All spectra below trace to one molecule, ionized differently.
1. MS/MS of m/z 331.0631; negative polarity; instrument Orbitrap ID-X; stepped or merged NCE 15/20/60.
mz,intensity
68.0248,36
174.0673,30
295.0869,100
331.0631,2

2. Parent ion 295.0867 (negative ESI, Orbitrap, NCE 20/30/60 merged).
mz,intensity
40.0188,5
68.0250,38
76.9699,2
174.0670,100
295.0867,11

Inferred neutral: 296.0937 from 331.0631 as [M+Cl]-; 296.0940 from 295.0867 as [M-H]-
Formula	C12H16N4O3S
Fragments	from the [M-H]- precursor, 174.0670 C9H8N3O-, 68.0250 C2H2N3-, 40.0188 C2H2N-
Smiles	CS(=O)(=O)NCCn1cc(C(O)c2ccccc2)nn1
